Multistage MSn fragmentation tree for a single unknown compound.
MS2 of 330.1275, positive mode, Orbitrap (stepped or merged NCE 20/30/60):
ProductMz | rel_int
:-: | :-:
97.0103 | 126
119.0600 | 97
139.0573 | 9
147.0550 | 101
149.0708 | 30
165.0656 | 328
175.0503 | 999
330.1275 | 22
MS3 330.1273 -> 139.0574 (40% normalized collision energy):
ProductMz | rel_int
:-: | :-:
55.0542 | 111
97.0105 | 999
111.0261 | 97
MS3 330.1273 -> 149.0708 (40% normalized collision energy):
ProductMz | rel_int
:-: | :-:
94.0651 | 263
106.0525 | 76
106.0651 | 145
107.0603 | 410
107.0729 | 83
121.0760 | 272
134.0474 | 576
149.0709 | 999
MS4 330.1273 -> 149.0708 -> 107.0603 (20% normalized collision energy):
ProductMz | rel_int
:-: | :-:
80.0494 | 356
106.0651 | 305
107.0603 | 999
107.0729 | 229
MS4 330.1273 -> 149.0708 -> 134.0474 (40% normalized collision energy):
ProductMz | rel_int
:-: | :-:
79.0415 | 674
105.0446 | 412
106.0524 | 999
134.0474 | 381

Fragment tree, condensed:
C17H20N3O2S+ -(C9H9N3O2)-> C8H11S+
C17H20N3O2S+ -(C9H11NOS)-> C8H9N2O+ -(C2H2O)-> C6H7N2+
C17H20N3O2S+ -(C9H11NOS)-> C8H9N2O+ -(CH3)-> C7H6N2O+
adduct: [M+H]+
formula: C17H19N3O2S
smiles: CC(CNC(=O)c1ccc2[nH]c(=O)n(C)c2c1)Cc1cccs1
